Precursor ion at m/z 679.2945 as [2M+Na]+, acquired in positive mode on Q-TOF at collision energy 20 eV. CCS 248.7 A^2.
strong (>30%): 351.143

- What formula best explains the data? C17H20N4O3
- Assign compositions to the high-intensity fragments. 351.143 C17H20N4NaO3+
